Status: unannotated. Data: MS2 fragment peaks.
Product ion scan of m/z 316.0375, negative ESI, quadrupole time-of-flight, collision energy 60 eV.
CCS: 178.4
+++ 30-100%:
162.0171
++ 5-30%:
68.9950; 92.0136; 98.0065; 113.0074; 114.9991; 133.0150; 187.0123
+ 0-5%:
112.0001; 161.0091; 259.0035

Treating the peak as [M-H]- leaves a neutral of 316.0375 + 1.0073 = 317.0448 Da.
Elemental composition C12H10F3N3O2S (+0.6 ppm, RDBE 8), picked from 73 formulas within 10 ppm.
Fragment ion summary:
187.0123 C7H2F3N2O-, loss of C5H7NOS
162.0171 C6H3F3NO-, loss of C6H6N2OS
112.0001 C5F2N-, loss of C7H9FN2O2S
98.0065 C4H4NS-, loss of C8H5F3N2O2
92.0136 C5H2NO-, loss of C7H7F3N2OS
68.9950 CF3-, loss of C11H9N3O2S
The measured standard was N-[(4-methyl-1,3-thiazol-2-yl)methyl]-2-oxo-6-(trifluoromethyl)-1,2-dihydropyridine-3-carboxamide (C12H10F3N3O2S), SMILES Cc1csc(CNC(=O)c2ccc(C(F)(F)F)[nH]c2=O)n1.
